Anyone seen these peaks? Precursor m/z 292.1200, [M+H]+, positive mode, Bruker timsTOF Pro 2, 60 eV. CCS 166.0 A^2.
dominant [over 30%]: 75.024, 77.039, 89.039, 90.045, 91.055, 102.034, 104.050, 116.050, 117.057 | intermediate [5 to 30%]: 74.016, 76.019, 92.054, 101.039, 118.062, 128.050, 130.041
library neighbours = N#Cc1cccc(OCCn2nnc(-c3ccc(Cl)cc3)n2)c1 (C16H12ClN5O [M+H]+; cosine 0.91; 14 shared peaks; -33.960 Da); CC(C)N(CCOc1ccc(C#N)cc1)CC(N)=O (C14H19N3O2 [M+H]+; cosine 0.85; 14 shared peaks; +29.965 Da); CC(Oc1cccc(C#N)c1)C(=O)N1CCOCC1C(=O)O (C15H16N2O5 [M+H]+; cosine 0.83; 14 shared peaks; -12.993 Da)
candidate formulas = C9H19F2NO7 (-0.8 ppm), C8H15ClFN9 (+1.5 ppm), C16H13N5O (+2.5 ppm), C15H18ClN3O (-3.8 ppm), C12H21NO5S (-4.5 ppm); 28 CHNOPSFCl formulas within 10 ppm
formula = C16H13N5O
fragments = 117.057 C8H7N+; 116.050 C8H6N+; 104.050 C7H6N+; 102.034 C7H4N+; 91.055 C7H7+; 89.039 C7H5+; 77.039 C6H5+; 75.024 C6H3+
groups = nitrile, benzene ring
smiles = N#Cc1cccc(OCCn2nnc(-c3ccccc3)n2)c1
